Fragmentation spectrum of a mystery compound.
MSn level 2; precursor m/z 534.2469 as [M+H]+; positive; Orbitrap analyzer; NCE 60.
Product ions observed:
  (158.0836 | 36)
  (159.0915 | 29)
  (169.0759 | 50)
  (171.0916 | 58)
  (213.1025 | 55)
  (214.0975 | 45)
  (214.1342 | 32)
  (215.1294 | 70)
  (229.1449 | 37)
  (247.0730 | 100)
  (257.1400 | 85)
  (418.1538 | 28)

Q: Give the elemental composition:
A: C30H30F3N5O
Q: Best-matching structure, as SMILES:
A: CNC(=O)CCc1cc(-c2ccc(-c3ccc(C(F)(F)F)cc3)cc2)nn1-c1ccc(N2CCNCC2)cc1
Q: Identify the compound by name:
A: ILK-IN-2
